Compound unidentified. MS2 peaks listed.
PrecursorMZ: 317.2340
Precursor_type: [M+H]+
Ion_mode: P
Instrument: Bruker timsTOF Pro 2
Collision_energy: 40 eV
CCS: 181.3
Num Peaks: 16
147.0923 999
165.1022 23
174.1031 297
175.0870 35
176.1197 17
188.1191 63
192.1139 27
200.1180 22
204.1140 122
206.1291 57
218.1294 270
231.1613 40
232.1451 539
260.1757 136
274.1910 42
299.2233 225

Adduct [M+H]+ -> M = 317.2340 - 1.0073 = 316.2267 Da
11 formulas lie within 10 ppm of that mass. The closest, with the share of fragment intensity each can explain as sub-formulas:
C18H28N4O +1.3 ppm, 100%
C8H26F2N10O +2.6 ppm, 60%
C16H33N2O2P -3.9 ppm, 62%
C17H33ClN2O -4.5 ppm, 45%
C11H25FN10 +6.2 ppm, 40%
The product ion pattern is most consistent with C18H28N4O (mass error +1.3 ppm, RDBE 7).
Explaining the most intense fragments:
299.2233 C18H27N4+, loss of water (H2O)
260.1757 C15H22N3O+, loss of C3H7N
232.1451 C13H18N3O+, loss of C5H11N
218.1294 C12H16N3O+, loss of C6H13N
204.1140 C11H14N3O+, loss of C7H15N
174.1031 C10H12N3+, loss of C8H17NO
147.0923 C9H11N2+, loss of C9H18N2O
Fragment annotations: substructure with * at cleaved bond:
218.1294 *CCN(*)C(=O)c1cc(N2CCCC2)ccn1
147.0923 *c1cc(N2CCCC2)ccn1
Confirmed: CC(C)C1CN(C)CCN1C(=O)c1cc(N2CCCC2)ccn1 (C18H28N4O).
